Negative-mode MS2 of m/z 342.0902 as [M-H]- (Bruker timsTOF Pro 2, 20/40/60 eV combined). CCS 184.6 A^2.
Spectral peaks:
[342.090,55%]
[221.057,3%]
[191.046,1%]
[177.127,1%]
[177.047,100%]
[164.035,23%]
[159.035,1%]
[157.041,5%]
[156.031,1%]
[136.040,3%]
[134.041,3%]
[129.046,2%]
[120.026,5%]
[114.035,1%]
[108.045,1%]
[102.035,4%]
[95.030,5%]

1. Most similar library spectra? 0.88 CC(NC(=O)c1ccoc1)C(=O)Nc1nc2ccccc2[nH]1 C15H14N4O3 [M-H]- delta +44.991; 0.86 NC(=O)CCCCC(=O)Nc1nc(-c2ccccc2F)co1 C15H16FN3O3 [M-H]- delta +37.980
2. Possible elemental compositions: C10H20ClFN5O3P (-0.5 ppm), C12H17F4N3O2S (-0.8 ppm), C7H18ClF4N7S (+1.7 ppm), C17H14FN3O4 (+1.9 ppm), C9H19Cl2F4N5 (+6.2 ppm); 81 CHNOPSFCl formulas within 10 ppm
3. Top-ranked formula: C17H14FN3O4
4. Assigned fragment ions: 177.047 C9H6FN2O-, 164.035 C8H6NO3-, 157.041 C9H5N2O-
5. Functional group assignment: amide, benzene ring, furan, aryl fluoride
6. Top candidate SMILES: CC(NC(=O)c1ccoc1)C(=O)Nc1cc(-c2ccccc2F)no1
7. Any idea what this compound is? N-[3-(2-fluorophenyl)-1,2-oxazol-5-yl]-2-[(furan-3-yl)formamido]propanamide
